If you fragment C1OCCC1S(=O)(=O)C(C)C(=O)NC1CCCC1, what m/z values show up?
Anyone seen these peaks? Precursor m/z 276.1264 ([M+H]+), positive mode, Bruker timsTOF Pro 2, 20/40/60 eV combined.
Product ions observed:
208.0647:100[C7H14NO4S+] 132.9962:46[C4H5O3S+] 276.1272:35[C12H22NO4S+] 191.0380:34[C7H11O4S+] 74.0604:23[C3H8NO+] 141.1155:10[C8H15NO+] 69.0337:9[C4H5O+] 210.0603:7[C10H12NO2S+]
